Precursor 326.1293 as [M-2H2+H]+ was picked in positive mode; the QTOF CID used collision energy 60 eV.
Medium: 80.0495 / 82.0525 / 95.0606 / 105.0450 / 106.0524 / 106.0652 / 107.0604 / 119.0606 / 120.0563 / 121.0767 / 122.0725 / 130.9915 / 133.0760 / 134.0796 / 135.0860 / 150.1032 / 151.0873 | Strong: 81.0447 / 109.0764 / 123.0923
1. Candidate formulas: C18H20FN3O2 (-1.9 ppm), C12H26Cl2FN5 (-4.9 ppm), C8H24ClN9OS (+6.1 ppm); 40 CHNOPSFCl formulas within 10 ppm
2. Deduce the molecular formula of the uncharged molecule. C18H20FN3O2
3. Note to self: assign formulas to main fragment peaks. 109.0764 C6H9N2+, 95.0606 C5H7N2+, 81.0447 C4H5N2+
4. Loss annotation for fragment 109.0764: C12H8FNO2
5. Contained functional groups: amide, tertiary amine, benzene ring, pyridine, morpholine, pyrrolidine, aryl fluoride
6. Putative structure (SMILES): O=C(c1cnc2ccc(F)cc2c1)N1CCC(N2CCOCC2)C1
